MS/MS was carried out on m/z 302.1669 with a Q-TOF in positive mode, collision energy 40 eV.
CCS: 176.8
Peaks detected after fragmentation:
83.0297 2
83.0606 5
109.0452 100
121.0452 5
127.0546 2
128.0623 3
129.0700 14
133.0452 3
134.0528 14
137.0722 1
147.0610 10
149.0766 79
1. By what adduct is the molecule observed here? [M+H]+
2. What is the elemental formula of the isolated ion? C17H21FN3O+
3. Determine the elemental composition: C17H20FN3O
4. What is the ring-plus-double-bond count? 9
5. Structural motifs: amide; benzene ring; pyrazole; aryl fluoride
6. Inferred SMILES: C1CC1C(NC(=O)CCn1cc(C)cn1)c1ccc(F)cc1
